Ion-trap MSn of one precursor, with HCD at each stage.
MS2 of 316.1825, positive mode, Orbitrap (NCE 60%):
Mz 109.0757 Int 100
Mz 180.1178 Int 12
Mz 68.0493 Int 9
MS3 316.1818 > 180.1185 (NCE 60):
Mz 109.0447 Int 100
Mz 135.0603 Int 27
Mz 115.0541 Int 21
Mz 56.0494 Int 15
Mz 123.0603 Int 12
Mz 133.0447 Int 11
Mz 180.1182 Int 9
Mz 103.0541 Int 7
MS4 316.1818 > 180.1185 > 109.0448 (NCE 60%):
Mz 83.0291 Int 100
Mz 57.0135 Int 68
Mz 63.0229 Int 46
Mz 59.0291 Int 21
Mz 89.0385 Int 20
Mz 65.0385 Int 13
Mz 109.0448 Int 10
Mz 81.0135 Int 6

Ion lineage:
C18H23FN3O+ -(C7H8N2O)-> C11H15FN+ -(C4H9N)-> C7H6F+
Which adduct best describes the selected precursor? [M+H]+. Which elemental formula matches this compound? C18H22FN3O. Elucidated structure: Cc1n[nH]c(C)c1CC(=O)N1CCC(c2ccccc2F)CC1.
